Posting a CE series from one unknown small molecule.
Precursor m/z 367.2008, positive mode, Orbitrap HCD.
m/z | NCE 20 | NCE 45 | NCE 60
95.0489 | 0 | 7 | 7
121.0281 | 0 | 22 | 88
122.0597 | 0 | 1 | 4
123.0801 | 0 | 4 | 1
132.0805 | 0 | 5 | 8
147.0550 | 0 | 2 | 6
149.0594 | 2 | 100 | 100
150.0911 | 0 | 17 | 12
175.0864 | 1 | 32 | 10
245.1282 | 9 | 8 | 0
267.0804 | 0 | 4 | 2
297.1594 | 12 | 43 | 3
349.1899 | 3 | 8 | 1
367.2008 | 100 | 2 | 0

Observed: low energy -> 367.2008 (C22H27N2O3+) base peak; high energy -> 149.0594 (C9H9O2+) base peak.
ADDUCT	[M+H]+
FRAGMENTS	297.1594 C18H21N2O2+, 175.0864 C10H11N2O+, 149.0594 C9H9O2+, 121.0281 C7H5O2+
FORMULA	C22H26N2O3
SMILES	c12ccc(NC(=O)c3ccc(OCC)cc3)cc1N(C(=O)C(C)C)CCC2
